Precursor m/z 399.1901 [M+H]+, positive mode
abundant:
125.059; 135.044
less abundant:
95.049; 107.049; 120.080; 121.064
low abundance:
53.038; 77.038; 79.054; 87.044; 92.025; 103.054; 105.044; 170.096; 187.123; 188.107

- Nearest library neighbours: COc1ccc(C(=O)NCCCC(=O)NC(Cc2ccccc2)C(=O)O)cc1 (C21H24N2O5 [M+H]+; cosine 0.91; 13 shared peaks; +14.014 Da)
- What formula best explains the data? C22H26N2O5
- Major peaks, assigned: 188.107 C12H14NO+, 187.123 C12H15N2+, 135.044 C8H7O2+, 121.064 C8H9O+, 120.080 C8H10N+, 107.049 C7H7O+, 95.049 C6H7O+, 92.025 C6H4O+
- Suggested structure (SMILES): O(C)c1cccc(C(=O)NCCCC(=O)NC(Cc2ccccc2)C(=O)OC)c1
- MS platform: Orbitrap ID-X
- Which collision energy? NCE 60%
